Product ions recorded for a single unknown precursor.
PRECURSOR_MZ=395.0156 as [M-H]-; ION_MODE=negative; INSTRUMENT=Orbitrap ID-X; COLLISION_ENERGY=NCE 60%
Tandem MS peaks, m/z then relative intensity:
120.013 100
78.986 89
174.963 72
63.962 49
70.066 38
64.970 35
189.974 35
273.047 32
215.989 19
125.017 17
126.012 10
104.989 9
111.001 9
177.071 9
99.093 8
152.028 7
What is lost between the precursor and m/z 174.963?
C7H12N2O4S
Which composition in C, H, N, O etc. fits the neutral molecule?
C13H17ClN2O6S2
What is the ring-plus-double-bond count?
6
functional_groups:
carboxylic acid; sulfonamide; benzene ring; aryl chloride
Inferred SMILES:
CS(=O)(=O)N1CCCN(S(=O)(=O)c2cc(Cl)cc(C(=O)O)c2)CC1
